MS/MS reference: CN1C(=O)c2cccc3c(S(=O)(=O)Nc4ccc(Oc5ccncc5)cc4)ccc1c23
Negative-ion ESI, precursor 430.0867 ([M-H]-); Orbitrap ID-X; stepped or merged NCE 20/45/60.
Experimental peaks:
major [30-100%] at m/z 200.0712	246.0223	288.0898	430.0868.
moderate [5-30%] at m/z 94.0293	182.0605	183.0320	185.0714	198.0554	273.0665	351.1008	352.0520	366.1244.
minor [0-5%] at m/z 184.0635	287.0819	364.1082.
